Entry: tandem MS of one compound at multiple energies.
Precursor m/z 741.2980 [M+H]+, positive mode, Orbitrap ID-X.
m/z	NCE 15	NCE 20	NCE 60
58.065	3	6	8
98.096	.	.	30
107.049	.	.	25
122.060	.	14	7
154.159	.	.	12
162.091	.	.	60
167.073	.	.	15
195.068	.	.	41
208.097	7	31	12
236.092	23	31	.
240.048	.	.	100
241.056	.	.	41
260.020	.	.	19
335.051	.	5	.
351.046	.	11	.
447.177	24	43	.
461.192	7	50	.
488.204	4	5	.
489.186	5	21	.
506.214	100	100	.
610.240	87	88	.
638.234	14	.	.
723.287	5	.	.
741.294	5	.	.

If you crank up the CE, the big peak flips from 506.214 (C25H36N3O4S2+) to 240.048 (C14H10NOS+).
{"fragments": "638.234 C33H40N3O6S2+; 610.240 C32H40N3O5S2+; 506.214 C25H36N3O4S2+; 489.186 C25H33N2O4S2+; 461.192 C24H33N2O3S2+; 351.046 C15H15N2O4S2+; 260.020 C13H10NOS2+; 240.048 C14H10NOS+", "formula": "C37H48N4O8S2", "class": "Organic acids and derivatives > Carboxylic acids and derivatives > Amino acids, peptides, and analogues", "smiles": "CCCCC1(CCCC)CN(c2ccccc2)c2cc(SC)c(OCC(=O)NC(C(=O)NC(CC)C(=O)O)c3ccc(O)cc3)cc2S(=O)(=O)N1", "name": "Odevixibat"}
